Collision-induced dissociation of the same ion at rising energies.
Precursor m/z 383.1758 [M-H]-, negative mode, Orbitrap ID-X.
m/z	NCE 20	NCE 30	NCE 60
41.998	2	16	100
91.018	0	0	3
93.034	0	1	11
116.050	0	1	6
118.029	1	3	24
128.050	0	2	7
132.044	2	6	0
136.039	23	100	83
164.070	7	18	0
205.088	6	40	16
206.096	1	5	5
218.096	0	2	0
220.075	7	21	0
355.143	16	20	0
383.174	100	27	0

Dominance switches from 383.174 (C25H23N2O2-) to 41.998 (CNO-) across the collision energy range.
Q: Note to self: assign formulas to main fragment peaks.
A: 355.143 C23H19N2O2-, 220.075 C15H10NO-, 205.088 C15H11N-, 164.070 C9H10NO2-, 136.039 C7H6NO2-, 118.029 C7H4NO-, 93.034 C6H5O-, 41.998 CNO-
Q: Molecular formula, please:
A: C25H24N2O2
Q: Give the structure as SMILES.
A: CCOc1ccccc1C(=O)NCC(c1ccccc1)c1c[nH]c2ccccc12
Q: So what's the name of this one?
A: 2-ethoxy-N-[2-(1H-indol-3-yl)-2-phenylethyl]benzamide
